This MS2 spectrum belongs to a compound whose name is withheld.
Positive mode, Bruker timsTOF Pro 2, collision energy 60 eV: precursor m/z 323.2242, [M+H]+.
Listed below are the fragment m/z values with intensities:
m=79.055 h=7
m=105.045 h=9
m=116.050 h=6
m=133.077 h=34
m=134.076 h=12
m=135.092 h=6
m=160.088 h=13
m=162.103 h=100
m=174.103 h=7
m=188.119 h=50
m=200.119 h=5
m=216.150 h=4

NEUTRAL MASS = 322.2157
PRECURSOR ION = C20H27N4+
FRAGMENTS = 188.119 C11H14N3+; 162.103 C9H12N3+; 133.077 C8H9N2+
FORMULA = C20H26N4
SMILES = CN(c1ccccc1)C1CCN(c2ncc3c(n2)CCCC3)CC1
